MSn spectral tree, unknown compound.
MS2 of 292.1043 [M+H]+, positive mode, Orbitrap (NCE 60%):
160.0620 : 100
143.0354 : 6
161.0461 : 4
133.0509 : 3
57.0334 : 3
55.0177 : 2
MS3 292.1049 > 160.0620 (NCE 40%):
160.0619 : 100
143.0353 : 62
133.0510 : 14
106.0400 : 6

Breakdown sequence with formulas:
C12H14N5O4+ -(C5H8O4)-> C7H6N5+
1. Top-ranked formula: C12H13N5O4
2. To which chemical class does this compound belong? Pyrrolopyrimidine nucleosides and nucleotides
3. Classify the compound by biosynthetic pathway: Carbohydrates; Nucleosides
4. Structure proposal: N#Cc1cn(C2OC(CO)C(O)C2O)c2ncnc(N)c12
5. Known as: Toyocamycin
6. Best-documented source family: Streptomycetaceae
